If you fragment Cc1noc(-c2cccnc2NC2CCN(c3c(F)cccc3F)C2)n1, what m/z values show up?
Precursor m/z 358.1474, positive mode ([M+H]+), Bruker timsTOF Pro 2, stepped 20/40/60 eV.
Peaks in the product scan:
S (above 30% of base peak) at m/z 201.078, 358.148.
M (5-30%) at m/z 118.053, 140.031, 142.047, 182.078.
